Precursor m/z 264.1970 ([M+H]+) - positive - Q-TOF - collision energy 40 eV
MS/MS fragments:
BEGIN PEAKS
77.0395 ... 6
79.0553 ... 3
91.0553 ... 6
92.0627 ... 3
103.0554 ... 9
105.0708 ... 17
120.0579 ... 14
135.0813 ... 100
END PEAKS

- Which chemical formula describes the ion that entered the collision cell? C16H26NO2+
- Assign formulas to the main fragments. 135.0813 C9H11O+, 120.0579 C8H8O+, 105.0708 C8H9+
- List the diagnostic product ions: 91.0553 = benzyl/tropylium; 77.0395 = phenyl
- Molecular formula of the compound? C16H25NO2
- Degree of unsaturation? 5
- In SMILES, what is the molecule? CCC1(O)CCN(Cc2ccc(C)c(OC)c2)CC1
